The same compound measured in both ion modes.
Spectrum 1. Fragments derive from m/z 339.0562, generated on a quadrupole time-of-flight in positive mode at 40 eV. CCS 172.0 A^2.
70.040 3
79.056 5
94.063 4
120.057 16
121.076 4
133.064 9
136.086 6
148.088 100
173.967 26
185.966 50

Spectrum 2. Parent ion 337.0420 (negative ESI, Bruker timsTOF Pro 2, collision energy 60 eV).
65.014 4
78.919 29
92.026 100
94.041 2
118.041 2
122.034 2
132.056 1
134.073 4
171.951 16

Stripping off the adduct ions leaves 338.0489 from 339.0562 as [M+H]+; 338.0493 from 337.0420 as [M-H]-.
{"formula": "C12H15BrN6O", "fragments": "from the [M-H]- precursor, 171.951 C4H3BrN3-, 134.073 C7H8N3-, 92.026 C4H2N3-, 78.919 Br-, 65.014 C3HN2-", "smiles": "OC1CC(c2nnc[nH]2)CC1CNc1ncncc1Br"}
